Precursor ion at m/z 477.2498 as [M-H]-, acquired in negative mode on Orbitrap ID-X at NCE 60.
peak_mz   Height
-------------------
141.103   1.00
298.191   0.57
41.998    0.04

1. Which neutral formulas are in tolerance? C13H39N10O5PS (+1.6 ppm), C27H34N4O4 (-1.9 ppm), C16H40Cl2N8O4 (+4.4 ppm); 81 CHNOPSFCl formulas within 5 ppm
2. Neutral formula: C27H34N4O4
3. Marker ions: 41.998 = cyanate
4. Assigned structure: COC(=O)c1c(C)[nH]c(C(=O)N2CCC(CC(=O)NCCc3c[nH]c4ccc(C)cc34)CC2)c1C
